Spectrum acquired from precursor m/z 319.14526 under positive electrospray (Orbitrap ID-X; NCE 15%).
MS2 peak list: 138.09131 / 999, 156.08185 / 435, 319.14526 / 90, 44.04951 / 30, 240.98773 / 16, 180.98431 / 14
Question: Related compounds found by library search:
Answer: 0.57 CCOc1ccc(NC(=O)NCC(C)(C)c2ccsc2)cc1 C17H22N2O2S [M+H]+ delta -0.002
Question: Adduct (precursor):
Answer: [M+H]+
Question: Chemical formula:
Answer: C17H19FN2O3
Question: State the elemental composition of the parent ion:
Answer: C17H20FN2O3+
Question: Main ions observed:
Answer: 156.08185 C8H11FNO+; 138.09131 C8H12NO+
Question: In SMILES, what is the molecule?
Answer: COc1ccc(C)cc1NC(=O)NCCOc1ccc(F)cc1
